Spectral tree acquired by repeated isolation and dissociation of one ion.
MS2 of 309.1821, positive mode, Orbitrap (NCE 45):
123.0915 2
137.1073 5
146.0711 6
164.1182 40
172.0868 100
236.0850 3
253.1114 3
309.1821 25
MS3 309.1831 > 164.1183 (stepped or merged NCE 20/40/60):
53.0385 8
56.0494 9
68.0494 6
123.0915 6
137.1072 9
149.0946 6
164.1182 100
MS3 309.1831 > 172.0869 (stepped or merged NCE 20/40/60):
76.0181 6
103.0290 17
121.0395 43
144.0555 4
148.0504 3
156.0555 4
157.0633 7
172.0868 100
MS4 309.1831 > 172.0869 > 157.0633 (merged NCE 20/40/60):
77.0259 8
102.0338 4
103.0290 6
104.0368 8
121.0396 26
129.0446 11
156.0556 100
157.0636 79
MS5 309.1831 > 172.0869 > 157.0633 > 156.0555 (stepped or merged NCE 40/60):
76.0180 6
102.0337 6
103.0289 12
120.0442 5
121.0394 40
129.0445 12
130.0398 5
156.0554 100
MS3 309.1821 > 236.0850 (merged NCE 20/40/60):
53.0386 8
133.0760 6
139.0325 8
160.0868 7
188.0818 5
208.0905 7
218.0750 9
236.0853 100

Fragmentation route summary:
C17H21N6+ -(C8H7N3)-> C9H14N3+
C17H21N6+ -(C7H11N3)-> C10H10N3+ -(CH3)-> C9H7N3+ -(H)-> C9H6N3+
{"adduct": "[M+H]+", "formula": "C17H20N6", "smiles": "CCc1cc(N2CCN(c3cc(C#N)ccn3)CC2)nc(C)n1", "name": "2-[4-(6-ethyl-2-methylpyrimidin-4-yl)piperazin-1-yl]pyridine-4-carbonitrile"}
